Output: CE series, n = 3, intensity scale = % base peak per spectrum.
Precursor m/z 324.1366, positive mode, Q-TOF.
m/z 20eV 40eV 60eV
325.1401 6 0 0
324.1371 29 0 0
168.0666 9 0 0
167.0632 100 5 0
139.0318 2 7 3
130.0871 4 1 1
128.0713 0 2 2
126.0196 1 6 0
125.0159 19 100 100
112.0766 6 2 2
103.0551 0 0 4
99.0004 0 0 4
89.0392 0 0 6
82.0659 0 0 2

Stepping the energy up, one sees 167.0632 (C10H12Cl+) lose its lead to 125.0159 (C7H6Cl+).
Ion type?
[M+H]+
Fragment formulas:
167.0632 C10H12Cl+, 125.0159 C7H6Cl+
Top-ranked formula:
C17H22ClNO3
Molecular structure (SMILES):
C(=O)(O)C1CCN(C(=O)C(C)(C)Cc2cccc(Cl)c2)CC1
Name:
1-[3-(3-chlorophenyl)-2,2-dimethylpropanoyl]piperidine-4-carboxylic acid
